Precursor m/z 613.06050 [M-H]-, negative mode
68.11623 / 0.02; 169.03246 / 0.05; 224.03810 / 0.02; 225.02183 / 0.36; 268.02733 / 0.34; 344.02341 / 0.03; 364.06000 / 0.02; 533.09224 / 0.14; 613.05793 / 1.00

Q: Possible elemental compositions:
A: C29H24Cl2N2O7S (-0.6 ppm), C22H16F5N8O4PS (+0.8 ppm), C32H7F5N8O (+2.4 ppm); 587 CHNOPSFCl formulas within 5 ppm
Q: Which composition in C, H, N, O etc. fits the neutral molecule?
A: C29H24Cl2N2O7S
Q: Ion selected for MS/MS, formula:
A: C29H23Cl2N2O7S-
Q: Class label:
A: Carboxylic acids and derivatives / Amino acids, peptides, and analogues
Q: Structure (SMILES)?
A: CS(=O)(=O)c1cccc(CC(NC(=O)c2c(Cl)cc3c(c2Cl)CCN(C(=O)c2ccc4ccoc4c2)C3)C(=O)O)c1
Q: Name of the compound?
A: Lifitegrast
Q: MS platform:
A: Orbitrap ID-X
Q: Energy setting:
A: NCE 20
